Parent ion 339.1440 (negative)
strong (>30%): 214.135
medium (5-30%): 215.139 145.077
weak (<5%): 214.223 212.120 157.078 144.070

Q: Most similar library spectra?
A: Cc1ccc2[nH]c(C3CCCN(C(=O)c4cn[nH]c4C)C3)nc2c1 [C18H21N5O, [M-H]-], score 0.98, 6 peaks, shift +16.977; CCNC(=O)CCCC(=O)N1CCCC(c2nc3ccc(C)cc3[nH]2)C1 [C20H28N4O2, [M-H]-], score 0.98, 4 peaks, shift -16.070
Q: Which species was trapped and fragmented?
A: [M-H]-
Q: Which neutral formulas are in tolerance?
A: C8H21ClF4N8 (-0.3 ppm), C16H19F3N4O (+0.5 ppm), C18H25FO3S (+1.3 ppm), C11H20N10OS (-8.7 ppm), C13H23F3N4OS (-9.4 ppm); 52 CHNOPSFCl formulas within 10 ppm
Q: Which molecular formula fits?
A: C16H19F3N4O
Q: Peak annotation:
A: 214.135 C13H16N3-; 145.077 C9H9N2-
Q: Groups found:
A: urea, benzene ring, piperidine, imidazole, trifluoromethyl
Q: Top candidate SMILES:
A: Cc1ccc2[nH]c(C3CCCN(C(=O)NCC(F)(F)F)C3)nc2c1
Q: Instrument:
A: Bruker timsTOF Pro 2
Q: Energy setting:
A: 40 eV
Q: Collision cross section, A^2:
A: 176.3
